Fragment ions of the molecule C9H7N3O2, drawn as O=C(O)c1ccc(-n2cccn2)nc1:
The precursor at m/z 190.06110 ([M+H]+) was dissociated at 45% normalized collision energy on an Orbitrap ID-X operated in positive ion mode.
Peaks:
#mz,Height,Annotation
51.02270,72,
78.03345,283,C5H4N+
91.05389,230,
95.01239,46,
112.03900,125,
116.04916,122,
117.05703,1000,
118.06485,86,
134.05979,223,
144.05548,49,C8H6N3+
161.04700,44,
162.06617,81,C8H8N3O+
163.05011,95,
190.06107,218,C9H8N3O2+
